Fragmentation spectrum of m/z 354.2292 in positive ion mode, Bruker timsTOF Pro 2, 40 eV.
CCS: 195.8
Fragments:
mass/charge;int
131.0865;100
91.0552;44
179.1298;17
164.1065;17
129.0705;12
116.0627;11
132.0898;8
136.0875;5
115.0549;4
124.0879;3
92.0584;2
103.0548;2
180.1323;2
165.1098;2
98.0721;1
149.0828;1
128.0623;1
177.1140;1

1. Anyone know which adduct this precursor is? [M+H]+
2. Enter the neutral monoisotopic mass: 353.2216
3. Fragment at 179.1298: C9H15N4+
4. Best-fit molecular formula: C20H27N5O
5. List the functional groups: amide, tertiary amine, aniline nitrogen, benzene ring, piperazine, pyrazole
6. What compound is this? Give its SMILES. Cc1cc(N2CCN(CC(=O)NC(c3ccccc3)C3CC3)CC2)n[nH]1
